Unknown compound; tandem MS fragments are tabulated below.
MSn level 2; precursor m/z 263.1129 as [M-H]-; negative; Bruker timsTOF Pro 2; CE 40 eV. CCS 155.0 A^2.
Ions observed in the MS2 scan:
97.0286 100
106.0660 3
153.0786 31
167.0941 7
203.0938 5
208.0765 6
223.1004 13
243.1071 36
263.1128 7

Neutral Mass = 264.1198
Fragments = 243.1071 C10H13F2N4O-; 223.1004 C10H12FN4O-; 208.0765 C9H9FN4O-; 203.0938 C10H11N4O-; 167.0941 C7H11N4O-; 153.0786 C6H9N4O-; 97.0286 C3H4F3-
Formula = C10H15F3N4O
Rdbe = 4
Smiles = CC1(C)C(C(F)(F)F)CCN1Cc1nc(=O)[nH][nH]1
